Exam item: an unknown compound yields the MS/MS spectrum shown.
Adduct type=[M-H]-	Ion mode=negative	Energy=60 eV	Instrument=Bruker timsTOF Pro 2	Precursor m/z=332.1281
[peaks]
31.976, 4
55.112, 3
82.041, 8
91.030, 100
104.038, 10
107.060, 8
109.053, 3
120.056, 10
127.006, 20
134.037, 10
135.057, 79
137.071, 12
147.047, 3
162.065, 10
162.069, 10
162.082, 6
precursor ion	C16H19ClN5O-
formula	C16H20ClN5O
rdbe	9
smiles	Cc1cc(O)nc(C(C)N2CCN(c3ncccc3Cl)CC2)n1
name	2-{1-[4-(3-chloropyridin-2-yl)piperazin-1-yl]ethyl}-6-methylpyrimidin-4-ol
